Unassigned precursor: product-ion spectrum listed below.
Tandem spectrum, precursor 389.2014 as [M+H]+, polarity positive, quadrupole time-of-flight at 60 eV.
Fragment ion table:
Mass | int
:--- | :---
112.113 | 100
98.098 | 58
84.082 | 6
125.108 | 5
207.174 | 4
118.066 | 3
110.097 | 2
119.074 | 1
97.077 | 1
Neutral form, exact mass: 388.1933
Dominant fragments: 125.108 C7H13N2+, 112.113 C7H14N+, 98.098 C6H12N+, 84.082 C5H10N+
What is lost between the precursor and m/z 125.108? C13H16N2O2S
List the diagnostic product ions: 84.082 = tetrahydropyridinium (piperidine type)
Deduce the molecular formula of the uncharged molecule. C20H28N4O2S
How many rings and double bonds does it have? 9
Enter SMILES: Cc1nn(CCN2CCCCC2)c(C)c1S(=O)(=O)N1CCc2ccccc21
